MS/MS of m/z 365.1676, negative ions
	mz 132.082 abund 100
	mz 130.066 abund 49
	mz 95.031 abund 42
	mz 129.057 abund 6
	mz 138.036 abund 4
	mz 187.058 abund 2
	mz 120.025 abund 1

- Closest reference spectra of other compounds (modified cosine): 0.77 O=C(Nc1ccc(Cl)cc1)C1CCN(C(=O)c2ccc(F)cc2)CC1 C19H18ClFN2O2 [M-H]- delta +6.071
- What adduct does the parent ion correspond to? [M-H]-
- What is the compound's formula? C22H23FN2O2
- Hydrogen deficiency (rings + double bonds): 12
- Best-matching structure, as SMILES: O=C(Nc1ccc2c(c1)CCC2)C1CCN(C(=O)c2ccc(F)cc2)CC1
- Instrument: Bruker timsTOF Pro 2
- Which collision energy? 60 eV
- CCS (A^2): 200.7
